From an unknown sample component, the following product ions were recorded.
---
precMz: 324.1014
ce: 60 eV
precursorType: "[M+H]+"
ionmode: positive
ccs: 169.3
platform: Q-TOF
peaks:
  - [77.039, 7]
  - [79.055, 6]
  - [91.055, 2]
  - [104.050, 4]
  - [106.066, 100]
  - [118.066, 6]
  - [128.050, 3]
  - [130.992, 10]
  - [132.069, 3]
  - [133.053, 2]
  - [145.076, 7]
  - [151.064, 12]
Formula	C14H17N3O4S
Groups	carboxylic acid; aniline nitrogen; sulfonamide; benzene ring; imidazole
Smiles	OC(=O)Cc1cccc(NS(=O)(=O)c2cn(C(C)C)cn2)c1
